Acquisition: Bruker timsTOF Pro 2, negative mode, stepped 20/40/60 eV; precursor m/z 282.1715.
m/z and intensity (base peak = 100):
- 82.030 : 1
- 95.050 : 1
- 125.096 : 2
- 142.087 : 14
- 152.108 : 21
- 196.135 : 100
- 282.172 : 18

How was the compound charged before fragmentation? [M-H]-. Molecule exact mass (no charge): 283.1784. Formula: C15H25NO4. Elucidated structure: CC(CN(C(=O)C1C(C)OC(C)C1C)C1CC1)C(=O)O.
